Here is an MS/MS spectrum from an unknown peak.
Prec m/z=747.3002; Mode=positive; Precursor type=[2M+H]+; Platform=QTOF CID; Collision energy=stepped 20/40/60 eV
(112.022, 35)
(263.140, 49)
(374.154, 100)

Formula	C19H23N3O3S
Smiles	c1(C(=O)N2CCC(CN(C)Cc3scnc3C)C2)cccc(C(=O)O)c1
